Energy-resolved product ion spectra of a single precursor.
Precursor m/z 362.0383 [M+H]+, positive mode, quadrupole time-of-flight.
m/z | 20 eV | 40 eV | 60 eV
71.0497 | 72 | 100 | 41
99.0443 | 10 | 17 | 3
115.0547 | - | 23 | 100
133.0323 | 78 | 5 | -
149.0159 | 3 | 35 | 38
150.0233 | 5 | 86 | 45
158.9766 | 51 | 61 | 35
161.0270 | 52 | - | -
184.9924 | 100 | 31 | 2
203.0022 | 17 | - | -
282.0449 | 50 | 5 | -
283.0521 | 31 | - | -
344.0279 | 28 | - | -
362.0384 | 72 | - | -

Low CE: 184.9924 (C9H7Cl2+) most intense. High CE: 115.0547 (C9H7+) most intense.
Major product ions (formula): 344.0279 C15H16Cl2NO2S+, 282.0449 C14H14Cl2NO+, 184.9924 C9H7Cl2+, 161.0270 C6H9O3S+, 158.9766 C7H5Cl2+, 150.0233 C4H8NO3S+, 149.0159 C9H6Cl+, 133.0323 C5H9O2S+. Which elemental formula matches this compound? C15H17Cl2NO3S. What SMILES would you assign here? CS(=O)(=O)C1(C(=O)NC2CC2c2ccc(Cl)cc2Cl)CCC1. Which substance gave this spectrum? N-[(1R,2S)-2-(2,4-dichlorophenyl)cyclopropyl]-1-methanesulfonylcyclobutane-1-carboxamide.
